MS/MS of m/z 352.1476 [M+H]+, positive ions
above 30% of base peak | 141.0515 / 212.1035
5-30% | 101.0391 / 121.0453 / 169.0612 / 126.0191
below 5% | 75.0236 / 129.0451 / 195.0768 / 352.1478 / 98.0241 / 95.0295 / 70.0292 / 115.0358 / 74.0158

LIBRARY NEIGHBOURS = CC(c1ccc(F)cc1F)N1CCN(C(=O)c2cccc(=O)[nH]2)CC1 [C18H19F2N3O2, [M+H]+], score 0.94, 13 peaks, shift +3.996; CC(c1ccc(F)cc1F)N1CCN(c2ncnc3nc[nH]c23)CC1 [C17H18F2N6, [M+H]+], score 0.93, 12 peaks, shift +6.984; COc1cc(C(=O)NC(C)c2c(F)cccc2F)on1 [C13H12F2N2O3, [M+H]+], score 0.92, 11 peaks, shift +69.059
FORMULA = C17H19F2N3O3
FRAGMENTS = 212.1035 C9H14N3O3+; 141.0515 C8H7F2+; 101.0391 C8H5+
SMILES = COc1cc(C(=O)N2CCN(C(C)c3ccc(F)cc3F)CC2)on1
INSTRUMENT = Bruker timsTOF Pro 2
COLLISION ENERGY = stepped 20/40/60 eV
